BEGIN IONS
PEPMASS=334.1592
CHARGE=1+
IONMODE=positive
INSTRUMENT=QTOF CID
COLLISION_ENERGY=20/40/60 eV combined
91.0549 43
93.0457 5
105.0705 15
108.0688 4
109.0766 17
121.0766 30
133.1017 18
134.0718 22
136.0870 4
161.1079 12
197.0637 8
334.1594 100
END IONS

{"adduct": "[M+H]+", "formula": "C17H23N3O2S", "smiles": "c1(CCNS(=O)(=O)c2ccc(CC(C)C)cc2)nccnc1C"}
